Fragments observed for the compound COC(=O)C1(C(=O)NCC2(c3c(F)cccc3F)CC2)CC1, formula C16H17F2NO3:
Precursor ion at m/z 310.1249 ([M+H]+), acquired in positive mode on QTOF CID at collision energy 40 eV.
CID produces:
95.013 | 123 / 127.037 | 999 / 139.036 | 66 / 147.061 | 29 / 167.068 | 102
